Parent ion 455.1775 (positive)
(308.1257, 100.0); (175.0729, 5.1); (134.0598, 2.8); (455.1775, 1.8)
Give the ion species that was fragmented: [M+H]+
Predicted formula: C20H22N8O5
Major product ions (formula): 308.1257 C15H14N7O+; 175.0729 C7H7N6+
Likely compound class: Organic acids and derivatives > Carboxylic acids and derivatives > Amino acids, peptides, and analogues
Structure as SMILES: CN(Cc1cnc2nc(N)nc(N)c2n1)c1ccc(C(=O)NC(CCC(=O)O)C(=O)O)cc1
Substance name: methotrexate
Instrument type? Orbitrap ID-X
CE: NCE 20
